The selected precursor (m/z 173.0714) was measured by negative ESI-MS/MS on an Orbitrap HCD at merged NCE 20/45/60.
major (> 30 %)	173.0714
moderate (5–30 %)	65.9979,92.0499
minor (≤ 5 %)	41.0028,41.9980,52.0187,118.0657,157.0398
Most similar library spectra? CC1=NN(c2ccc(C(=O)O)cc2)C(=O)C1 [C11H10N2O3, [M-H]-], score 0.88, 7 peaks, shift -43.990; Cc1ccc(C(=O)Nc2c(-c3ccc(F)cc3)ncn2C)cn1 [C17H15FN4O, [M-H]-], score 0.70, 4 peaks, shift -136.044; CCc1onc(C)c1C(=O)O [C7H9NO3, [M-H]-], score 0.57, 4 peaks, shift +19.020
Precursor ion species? [M-H]-
Monoisotopic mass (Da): 174.0793
Formula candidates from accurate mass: C10H10N2O (-3.7 ppm), C5H10F4N2 (+3.8 ppm)
Proposed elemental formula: C10H10N2O
Any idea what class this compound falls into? Pyrazolines
Proposed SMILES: CC1=NN(c2ccccc2)C(=O)C1
Compound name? edaravone
